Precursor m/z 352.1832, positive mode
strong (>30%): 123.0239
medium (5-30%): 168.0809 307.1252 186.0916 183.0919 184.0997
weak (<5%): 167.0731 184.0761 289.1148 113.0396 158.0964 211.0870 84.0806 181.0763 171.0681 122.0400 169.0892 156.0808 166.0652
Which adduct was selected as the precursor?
[M+H]+
Neutral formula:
C21H22FN3O
What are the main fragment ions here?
307.1252 C19H16FN2O+; 289.1148 C19H14FN2+; 184.0997 C12H12N2+; 184.0761 C12H10NO+; 183.0919 C12H11N2+; 168.0809 C12H10N+; 167.0731 C12H9N+; 123.0239 C7H4FO+
How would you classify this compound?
Carbazoles
Please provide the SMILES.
CN(C)C1CCc2[nH]c3ccc(NC(=O)c4ccc(F)cc4)cc3c2C1
Instrument:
Orbitrap ID-X
CE:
60% (normalized)
